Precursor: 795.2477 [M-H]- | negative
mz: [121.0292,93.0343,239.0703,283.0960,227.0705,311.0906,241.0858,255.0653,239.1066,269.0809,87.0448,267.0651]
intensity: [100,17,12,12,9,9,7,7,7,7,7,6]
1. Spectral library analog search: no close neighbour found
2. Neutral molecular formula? C40H44O17
3. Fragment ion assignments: 283.0960 C17H15O4-; 239.0703 C15H11O3-; 227.0705 C14H11O3-; 121.0292 C7H5O2-; 93.0343 C6H5O-
4. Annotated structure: OCC1OC(c2c(O)cc(C3C(c4ccc(O)cc4)OC(c4ccc(O)cc4)C3c3cc(O)c(C4OC(CO)C(O)C(O)C4O)c(O)c3)cc2O)C(O)C(O)C1O
5. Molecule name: challenge-187
6. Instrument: Orbitrap ID-X
7. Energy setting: 60% (normalized)
